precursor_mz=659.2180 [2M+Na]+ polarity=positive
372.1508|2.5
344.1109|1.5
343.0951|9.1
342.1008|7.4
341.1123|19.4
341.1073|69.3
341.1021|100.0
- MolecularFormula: C15H18N4O2S
- RDBE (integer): 9
- Instrument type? Bruker timsTOF Pro 2
- CE: 40 eV
- CCS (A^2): 245.4
